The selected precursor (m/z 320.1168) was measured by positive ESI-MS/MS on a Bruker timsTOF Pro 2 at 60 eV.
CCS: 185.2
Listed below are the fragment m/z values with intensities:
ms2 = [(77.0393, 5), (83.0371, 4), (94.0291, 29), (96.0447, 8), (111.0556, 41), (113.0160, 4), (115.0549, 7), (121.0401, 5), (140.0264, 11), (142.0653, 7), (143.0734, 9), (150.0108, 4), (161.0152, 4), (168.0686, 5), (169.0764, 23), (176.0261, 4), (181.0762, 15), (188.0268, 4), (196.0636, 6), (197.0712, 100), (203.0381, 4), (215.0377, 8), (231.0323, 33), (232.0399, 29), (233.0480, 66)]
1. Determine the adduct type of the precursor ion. [M+H]+
2. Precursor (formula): C16H19ClN3O2+
3. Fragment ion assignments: 233.0480 C12H10ClN2O+, 231.0323 C12H8ClN2O+, 215.0377 C12H8ClN2+, 140.0264 C7H7ClN+, 121.0401 C6H5N2O+, 111.0556 C5H7N2O+, 96.0447 C5H6NO+, 94.0291 C5H4NO+
4. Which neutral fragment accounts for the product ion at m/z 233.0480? C4H9NO
5. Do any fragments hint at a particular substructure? 77.0393 = phenyl
6. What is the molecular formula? C16H18ClN3O2
7. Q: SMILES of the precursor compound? CCCOc1cncc(NC(=O)C(N)c2cccc(Cl)c2)c1
